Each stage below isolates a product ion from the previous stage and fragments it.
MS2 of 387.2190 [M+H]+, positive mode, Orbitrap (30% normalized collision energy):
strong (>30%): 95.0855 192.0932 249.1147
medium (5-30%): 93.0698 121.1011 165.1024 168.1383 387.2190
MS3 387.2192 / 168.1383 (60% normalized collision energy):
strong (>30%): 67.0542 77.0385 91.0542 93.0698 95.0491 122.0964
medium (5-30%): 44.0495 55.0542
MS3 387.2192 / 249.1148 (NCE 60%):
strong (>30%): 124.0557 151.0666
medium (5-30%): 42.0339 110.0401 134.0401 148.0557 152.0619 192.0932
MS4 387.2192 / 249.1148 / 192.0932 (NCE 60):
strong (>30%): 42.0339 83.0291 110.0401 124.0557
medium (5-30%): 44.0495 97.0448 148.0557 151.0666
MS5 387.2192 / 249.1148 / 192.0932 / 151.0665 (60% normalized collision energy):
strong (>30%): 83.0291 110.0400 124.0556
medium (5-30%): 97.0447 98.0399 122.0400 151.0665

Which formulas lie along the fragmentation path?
C21H28FN4O2+, minus C11H10FN3O gives C10H18NO+
C21H28FN4O2+, minus C9H14O gives C12H14FN4O+, minus C2H3NO gives C10H11FN3+, minus C2H3N gives C8H8FN2+
FORMULA	C21H27FN4O2
SMILES	Cc1cc(NC(=O)CNC2CCCC23CCOCC3)n(-c2ccc(F)cc2)n1
